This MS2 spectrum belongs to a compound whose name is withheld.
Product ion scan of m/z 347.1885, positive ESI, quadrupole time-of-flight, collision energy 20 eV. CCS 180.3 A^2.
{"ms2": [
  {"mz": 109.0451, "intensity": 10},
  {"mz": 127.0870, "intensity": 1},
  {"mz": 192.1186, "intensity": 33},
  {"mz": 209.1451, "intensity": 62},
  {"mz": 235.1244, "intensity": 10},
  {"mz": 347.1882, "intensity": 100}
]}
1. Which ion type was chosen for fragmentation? [M+H]+
2. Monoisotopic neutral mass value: 346.1805
3. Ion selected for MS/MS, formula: C18H24FN4O2+
4. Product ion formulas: 235.1244 C13H16FN2O+; 209.1451 C12H18FN2+; 192.1186 C12H15FN+; 109.0451 C7H6F+
5. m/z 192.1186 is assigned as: C12H15FN+
6. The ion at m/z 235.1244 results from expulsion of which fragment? C5H8N2O
7. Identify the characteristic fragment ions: 109.0451 = fluorobenzyl
8. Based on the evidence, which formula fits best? C18H23FN4O2
9. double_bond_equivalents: 9
10. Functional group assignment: tertiary amine; urea; benzene ring; piperidine; aryl fluoride
11. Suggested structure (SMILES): Cc1cc(CNC(=O)NC2CCN(Cc3ccc(F)cc3)CC2)on1
